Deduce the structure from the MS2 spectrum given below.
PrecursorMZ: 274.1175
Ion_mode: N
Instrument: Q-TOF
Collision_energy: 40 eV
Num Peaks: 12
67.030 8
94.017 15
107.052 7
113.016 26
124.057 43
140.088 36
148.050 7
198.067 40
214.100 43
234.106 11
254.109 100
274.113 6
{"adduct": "[M-H]-", "neutral_mass": "275.1245", "precursor_ion": "C12H15F3N3O-", "fragments": "254.109 C12H14F2N3O-; 214.100 C12H12N3O-; 140.088 C8H11FN-", "neutral_losses": "FH (hydrogen fluoride) to 254.109", "formula": "C12H16F3N3O", "rdbe": "5", "groups": "amide; piperidine; pyrazole; trifluoromethyl", "smiles": "C1CN(C(=O)c2cc[nH]n2)CC(C)(C)C1C(F)(F)F", "name": "3,3-dimethyl-1-(1H-pyrazole-3-carbonyl)-4-(trifluoromethyl)piperidine"}
